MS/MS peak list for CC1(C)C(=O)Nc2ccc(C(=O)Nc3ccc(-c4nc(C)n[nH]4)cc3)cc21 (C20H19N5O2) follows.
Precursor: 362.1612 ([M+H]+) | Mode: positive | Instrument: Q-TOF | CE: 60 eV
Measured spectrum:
m/z (Th)|norm. int.|Ion
160.0764|999|C10H10NO+
145.0527|573|
188.0715|559|C11H10NO2+
146.0606|550|C9H8NO+
117.0578|548|C8H7N+
174.0555|420|C10H8NO2+
173.0476|358|
175.0984|351|C9H11N4+
172.0401|316|C10H6NO2+
132.0813|208|C9H10N+
176.0828|199|
144.0449|140|C9H6NO+
115.0550|123|C9H7+
147.0725|83|
128.0501|80|C9H6N+
346.1310|77|C19H16N5O2+
